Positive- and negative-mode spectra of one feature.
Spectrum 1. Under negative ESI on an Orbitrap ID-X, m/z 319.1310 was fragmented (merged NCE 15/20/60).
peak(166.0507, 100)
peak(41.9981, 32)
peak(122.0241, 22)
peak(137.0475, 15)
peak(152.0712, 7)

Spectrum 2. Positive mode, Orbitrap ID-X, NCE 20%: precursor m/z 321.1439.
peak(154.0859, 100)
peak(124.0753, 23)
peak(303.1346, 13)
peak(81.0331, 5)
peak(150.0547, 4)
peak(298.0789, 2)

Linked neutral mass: 320.1383 from 319.1310 as [M-H]-; 320.1366 from 321.1439 as [M+H]+
Which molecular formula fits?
C16H20N2O5
Identify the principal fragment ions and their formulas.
from the [M+H]+ precursor, 303.1346 C16H19N2O4+, 154.0859 C8H12NO2+, 150.0547 C8H8NO2+, 124.0753 C7H10NO+, 81.0331 C5H5O+
Propose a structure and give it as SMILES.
COc1cccc(NC(=O)NCC(C)(O)c2ccco2)c1OC
